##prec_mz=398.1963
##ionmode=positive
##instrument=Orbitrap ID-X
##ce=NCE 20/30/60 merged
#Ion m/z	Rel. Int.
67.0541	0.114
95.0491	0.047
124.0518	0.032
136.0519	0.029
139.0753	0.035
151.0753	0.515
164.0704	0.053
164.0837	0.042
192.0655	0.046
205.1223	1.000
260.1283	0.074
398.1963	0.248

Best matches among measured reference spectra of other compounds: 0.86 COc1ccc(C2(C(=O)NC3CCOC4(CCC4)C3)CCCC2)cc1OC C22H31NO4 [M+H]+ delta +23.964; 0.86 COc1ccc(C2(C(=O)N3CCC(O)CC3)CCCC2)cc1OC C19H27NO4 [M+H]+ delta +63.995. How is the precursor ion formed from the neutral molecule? [M+H]+. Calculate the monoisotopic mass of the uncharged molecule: 397.1889. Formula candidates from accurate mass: C23H27NO5 (+0.3 ppm), C11H27F4N7O2S (+1.8 ppm), C17H28N5O4P (+2.9 ppm), C21H32FNOS2 (-4.8 ppm); 34 CHNOPSFCl formulas within 5 ppm. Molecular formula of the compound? C23H27NO5. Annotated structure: CCOC(=O)c1ccc(NC(=O)C2(c3ccc(OC)c(OC)c3)CCCC2)cc1.
